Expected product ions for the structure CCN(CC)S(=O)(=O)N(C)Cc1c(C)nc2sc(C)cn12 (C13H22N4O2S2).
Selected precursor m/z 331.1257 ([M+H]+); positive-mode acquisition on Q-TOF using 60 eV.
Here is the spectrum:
[99.014,4%] [124.023,8%] [125.030,10%] [139.033,16%] [151.033,52%] [153.049,28%] [165.049,100%] [166.056,86%] [167.044,5%] [168.053,5%] [180.060,14%] [194.075,29%]
